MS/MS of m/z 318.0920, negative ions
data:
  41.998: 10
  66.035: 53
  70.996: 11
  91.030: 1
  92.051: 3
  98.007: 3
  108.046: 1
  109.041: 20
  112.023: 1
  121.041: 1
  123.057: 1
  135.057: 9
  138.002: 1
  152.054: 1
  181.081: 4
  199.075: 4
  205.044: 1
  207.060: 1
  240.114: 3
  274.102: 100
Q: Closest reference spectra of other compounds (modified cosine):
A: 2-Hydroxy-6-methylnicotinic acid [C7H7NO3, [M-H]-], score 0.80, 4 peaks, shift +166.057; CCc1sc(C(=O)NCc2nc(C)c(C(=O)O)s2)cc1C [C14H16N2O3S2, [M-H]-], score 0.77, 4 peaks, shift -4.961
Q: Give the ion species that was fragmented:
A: [M-H]-
Q: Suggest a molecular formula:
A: C15H17N3O3S
Q: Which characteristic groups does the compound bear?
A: carboxylic acid, amide, piperidine, thiazole
Q: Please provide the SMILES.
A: Cc1nc(C2CCN(C(=O)c3ccc[nH]3)CC2)sc1C(=O)O
Q: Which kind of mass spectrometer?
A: Orbitrap ID-X, MSn scans merged into one pseudo-MS2
Q: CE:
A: stepped or merged NCE 15/20/40/60
